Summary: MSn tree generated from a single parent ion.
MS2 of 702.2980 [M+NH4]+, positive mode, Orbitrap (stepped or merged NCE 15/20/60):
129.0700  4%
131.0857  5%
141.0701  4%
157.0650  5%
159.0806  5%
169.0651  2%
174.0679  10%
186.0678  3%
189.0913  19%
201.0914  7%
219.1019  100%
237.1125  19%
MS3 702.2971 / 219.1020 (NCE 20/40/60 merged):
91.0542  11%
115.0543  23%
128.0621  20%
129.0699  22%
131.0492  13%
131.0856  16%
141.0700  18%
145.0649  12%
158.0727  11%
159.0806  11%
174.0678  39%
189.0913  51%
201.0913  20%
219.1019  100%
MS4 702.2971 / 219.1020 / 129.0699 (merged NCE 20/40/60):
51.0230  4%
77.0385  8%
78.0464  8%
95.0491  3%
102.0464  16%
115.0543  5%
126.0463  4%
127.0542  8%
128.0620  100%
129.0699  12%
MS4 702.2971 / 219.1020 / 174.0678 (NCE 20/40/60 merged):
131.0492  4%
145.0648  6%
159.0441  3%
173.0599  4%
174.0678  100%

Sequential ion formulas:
C32H48NO16+, minus C19H33NO13 gives C13H15O3+, minus C3H6O3 gives C10H9+
C32H48NO16+, minus C19H33NO13 gives C13H15O3+, minus C2H5O gives C11H10O2+
formula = C32H44O16
np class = Shikimates and Phenylpropanoids; Lignans; Furanoid lignans
smiles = OC1C(O)C(CO)OC(Oc2ccc(C3OCC(Cc4ccc(OC5OC(CO)C(O)C(O)C5O)c(OC)c4)C3CO)cc2OC)C1O
name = Clemastanin B
